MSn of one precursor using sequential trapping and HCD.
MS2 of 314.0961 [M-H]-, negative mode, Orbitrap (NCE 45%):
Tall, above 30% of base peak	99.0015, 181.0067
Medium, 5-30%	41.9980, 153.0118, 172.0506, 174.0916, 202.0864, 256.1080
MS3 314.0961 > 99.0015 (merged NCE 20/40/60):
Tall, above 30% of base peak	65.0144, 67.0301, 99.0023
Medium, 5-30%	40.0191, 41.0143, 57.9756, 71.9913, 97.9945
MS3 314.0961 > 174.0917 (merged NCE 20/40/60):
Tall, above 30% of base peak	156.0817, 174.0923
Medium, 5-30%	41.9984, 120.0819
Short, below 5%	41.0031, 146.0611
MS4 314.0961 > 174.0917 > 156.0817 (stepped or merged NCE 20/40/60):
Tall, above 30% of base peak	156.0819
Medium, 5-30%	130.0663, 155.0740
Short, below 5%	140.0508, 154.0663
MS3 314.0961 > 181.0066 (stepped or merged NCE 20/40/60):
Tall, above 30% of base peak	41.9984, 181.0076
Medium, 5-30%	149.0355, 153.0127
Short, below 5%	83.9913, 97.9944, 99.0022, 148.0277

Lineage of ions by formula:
C16H16N3O2S- -(C13H13NO2)-> C3H3N2S-
C16H16N3O2S- -(C5H4N2OS)-> C11H12NO- -(H2O)-> C11H10N-
C16H16N3O2S- -(C9H11N)-> C7H5N2O2S-
1. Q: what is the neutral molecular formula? C16H17N3O2S
2. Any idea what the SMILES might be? Cc1ccc(N2CC(C(=O)Nc3nccs3)CC2=O)c(C)c1
